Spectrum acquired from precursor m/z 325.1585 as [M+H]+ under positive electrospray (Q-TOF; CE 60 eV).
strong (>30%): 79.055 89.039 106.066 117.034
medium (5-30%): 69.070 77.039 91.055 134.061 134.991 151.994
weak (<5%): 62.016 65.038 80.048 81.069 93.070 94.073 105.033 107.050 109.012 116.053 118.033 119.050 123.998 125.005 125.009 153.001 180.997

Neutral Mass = 324.1508
Precursor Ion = C16H25N2O3S+
Fragments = 134.061 C8H8NO+; 117.034 C8H5O+; 106.066 C7H8N+; 91.055 C7H7+; 89.039 C7H5+; 79.055 C6H7+; 77.039 C6H5+; 69.070 C5H9+
Diagnostic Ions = 77.039 = phenyl
Formula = C16H24N2O3S
Rdbe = 6
Groups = amide; sulfonamide; benzene ring
Smiles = Cc1ccc(S(N)(=O)=O)c(C(=O)NC2CCC(C)(C)CC2)c1
